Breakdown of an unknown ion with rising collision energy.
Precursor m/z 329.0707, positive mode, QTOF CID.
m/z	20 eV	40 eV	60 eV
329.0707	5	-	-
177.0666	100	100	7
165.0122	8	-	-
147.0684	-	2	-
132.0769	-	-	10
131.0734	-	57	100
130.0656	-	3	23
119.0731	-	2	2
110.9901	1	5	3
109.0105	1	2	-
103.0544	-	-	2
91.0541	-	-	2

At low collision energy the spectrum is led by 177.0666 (C9H9N2O2+); at high energy, 131.0734 (C9H9N+) takes over.
Adduct: [M+H]+
Formula: C15H12N4O3S
Smiles: O=[N+]([O-])c1ccc2c(c1)N(Cc1nnc(-c3cccs3)o1)CC2
